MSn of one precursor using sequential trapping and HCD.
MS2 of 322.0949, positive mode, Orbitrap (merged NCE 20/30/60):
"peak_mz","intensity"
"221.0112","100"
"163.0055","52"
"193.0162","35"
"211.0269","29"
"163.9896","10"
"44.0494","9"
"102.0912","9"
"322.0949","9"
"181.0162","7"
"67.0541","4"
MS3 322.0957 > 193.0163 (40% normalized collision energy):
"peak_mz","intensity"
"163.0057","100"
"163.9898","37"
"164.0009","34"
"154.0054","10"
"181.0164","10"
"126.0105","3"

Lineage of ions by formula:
C15H17ClN3O3+ -(C6H11NO2)-> C9H6ClN2O+
{"adduct": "[M+H]+", "formula": "C15H16ClN3O3", "smiles": "O=C(Cn1cnc2cc(Cl)ccc2c1=O)NCC1CCCO1"}
